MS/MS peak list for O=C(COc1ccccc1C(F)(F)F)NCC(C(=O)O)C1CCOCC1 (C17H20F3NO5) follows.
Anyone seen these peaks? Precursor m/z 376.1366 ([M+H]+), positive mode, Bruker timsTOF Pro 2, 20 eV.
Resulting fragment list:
above 30% of base peak | 139.076; 358.126
5-30% | 95.050; 95.086; 200.052; 232.058; 338.121; 356.132
below 5% | 83.050; 157.087; 220.059; 314.099; 330.131; 340.116
CCS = 180.6
